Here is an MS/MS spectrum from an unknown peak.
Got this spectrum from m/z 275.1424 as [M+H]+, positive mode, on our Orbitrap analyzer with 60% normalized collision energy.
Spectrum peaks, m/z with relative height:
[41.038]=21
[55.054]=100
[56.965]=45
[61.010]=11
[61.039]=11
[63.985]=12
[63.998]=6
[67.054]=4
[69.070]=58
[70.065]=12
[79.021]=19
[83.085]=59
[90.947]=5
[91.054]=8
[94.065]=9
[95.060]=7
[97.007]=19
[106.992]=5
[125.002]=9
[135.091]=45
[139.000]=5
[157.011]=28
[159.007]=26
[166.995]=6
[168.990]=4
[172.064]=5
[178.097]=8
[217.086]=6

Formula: C12H22N2O3S
Smiles: O=C(NCC1CCCC1)NS(=O)(=O)C1CCCC1
